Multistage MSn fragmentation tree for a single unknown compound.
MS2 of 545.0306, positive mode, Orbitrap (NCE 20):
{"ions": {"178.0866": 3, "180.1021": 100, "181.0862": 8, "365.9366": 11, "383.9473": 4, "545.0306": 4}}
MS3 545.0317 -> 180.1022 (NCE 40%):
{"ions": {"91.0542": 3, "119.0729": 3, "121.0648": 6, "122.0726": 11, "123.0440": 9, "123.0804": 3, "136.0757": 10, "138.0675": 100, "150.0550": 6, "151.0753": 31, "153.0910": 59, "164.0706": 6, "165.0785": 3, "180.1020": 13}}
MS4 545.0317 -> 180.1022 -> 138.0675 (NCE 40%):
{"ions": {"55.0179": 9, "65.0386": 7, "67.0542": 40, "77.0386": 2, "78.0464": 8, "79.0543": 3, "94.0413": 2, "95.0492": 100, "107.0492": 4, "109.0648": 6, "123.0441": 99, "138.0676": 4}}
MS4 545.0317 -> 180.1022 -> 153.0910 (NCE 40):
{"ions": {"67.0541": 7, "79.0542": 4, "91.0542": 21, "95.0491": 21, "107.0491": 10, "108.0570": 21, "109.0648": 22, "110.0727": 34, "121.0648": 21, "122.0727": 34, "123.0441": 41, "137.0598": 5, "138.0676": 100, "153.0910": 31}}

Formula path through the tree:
C23H18Cl2F3N2O4S+ -(C13H4Cl2F3NO2S)-> C10H14NO2+ -(C2H4N)-> C8H10O2+
C23H18Cl2F3N2O4S+ -(C13H4Cl2F3NO2S)-> C10H14NO2+ -(CHN)-> C9H13O2+
adduct	[M+H]+
formula	C23H17Cl2F3N2O4S
smiles	COc1cc2c(cc1OC)CN(C(=O)c1c(Sc3c(Cl)cccc3Cl)cc(C(F)(F)F)[nH]c1=O)C2
